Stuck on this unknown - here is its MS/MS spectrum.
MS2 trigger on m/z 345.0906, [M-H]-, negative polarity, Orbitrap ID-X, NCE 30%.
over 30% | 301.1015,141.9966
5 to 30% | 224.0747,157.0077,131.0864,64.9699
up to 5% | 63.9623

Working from [M-H]-: M = 345.0906 + 1.0073 = 346.0979 Da.
Exam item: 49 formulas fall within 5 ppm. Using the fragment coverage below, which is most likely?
C12H19ClN6O2S 0.0 ppm, 65%
C17H18N2O4S -2.5 ppm, 100%
C9H20ClFN6O3S -3.3 ppm, 100%
Equal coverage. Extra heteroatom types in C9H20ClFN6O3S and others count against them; C17H18N2O4S stands (-2.5 ppm, RDBE 10).
The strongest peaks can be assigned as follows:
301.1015 C16H17N2O2S-, loss of carbon dioxide (CO2)
224.0747 C11H14NO2S-, loss of C6H3NO2
141.9966 C5H4NO2S-, loss of C12H13NO2
131.0864 C10H11-, loss of C7H6N2O4S
64.9699 HO2S-, loss of C17H16N2O2
Substructures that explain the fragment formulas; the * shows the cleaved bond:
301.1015 *c1cncc(S(=O)(=O)N2CCC(Cc3ccccc3)C2)c1
224.0747 *S(=O)(=O)N1CCC(Cc2ccccc2)C1
141.9966 *c1cncc(S(*)(=O)=O)c1
Solution: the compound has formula C17H18N2O4S and SMILES O=C(O)c1cncc(S(=O)(=O)N2CCC(Cc3ccccc3)C2)c1.
